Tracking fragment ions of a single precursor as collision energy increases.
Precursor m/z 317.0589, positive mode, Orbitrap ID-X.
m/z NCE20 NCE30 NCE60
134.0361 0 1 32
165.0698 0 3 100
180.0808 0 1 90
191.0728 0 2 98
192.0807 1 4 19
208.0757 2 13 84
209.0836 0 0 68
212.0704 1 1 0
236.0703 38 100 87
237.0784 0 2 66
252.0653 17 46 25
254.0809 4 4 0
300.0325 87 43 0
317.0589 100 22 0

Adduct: [M+H]+
Formula: C15H12N2O4S
Smiles: NS(=O)(=O)c1ccc(Nc2cc(=O)oc3ccccc23)cc1
